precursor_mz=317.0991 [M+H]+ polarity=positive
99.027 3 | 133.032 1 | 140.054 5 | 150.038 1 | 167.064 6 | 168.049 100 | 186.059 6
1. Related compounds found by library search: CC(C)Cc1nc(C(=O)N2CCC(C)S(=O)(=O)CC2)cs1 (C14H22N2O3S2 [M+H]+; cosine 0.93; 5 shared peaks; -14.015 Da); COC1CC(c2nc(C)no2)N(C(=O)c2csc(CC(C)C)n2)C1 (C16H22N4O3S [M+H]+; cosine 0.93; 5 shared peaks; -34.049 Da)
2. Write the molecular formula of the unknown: C13H20N2O3S2
3. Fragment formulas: 168.049 C8H10NOS+, 167.064 C8H11N2S+, 140.054 C7H10NS+
4. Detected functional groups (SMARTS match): amide, sulfone, thiazole
5. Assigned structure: C(c1nc(C(=O)NC2(C)CCS(=O)(=O)C2)cs1)C(C)C
6. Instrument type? Bruker timsTOF Pro 2
7. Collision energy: 40 eV
8. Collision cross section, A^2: 172.7
